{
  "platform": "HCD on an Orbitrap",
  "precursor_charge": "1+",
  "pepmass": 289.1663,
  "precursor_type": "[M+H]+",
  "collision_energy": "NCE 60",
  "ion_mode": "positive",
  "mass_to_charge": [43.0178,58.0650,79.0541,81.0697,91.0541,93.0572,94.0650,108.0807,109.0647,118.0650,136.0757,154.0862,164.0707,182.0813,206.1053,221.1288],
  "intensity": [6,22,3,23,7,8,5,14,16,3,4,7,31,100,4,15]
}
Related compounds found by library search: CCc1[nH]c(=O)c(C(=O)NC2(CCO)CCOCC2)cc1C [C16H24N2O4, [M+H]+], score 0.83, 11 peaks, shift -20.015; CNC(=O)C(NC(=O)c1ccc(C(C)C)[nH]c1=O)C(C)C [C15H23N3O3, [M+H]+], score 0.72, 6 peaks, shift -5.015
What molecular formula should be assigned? C15H20N4O2
Give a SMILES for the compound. CCc1[nH]c(=O)c(C(=O)N(C)CCn2cccn2)cc1C
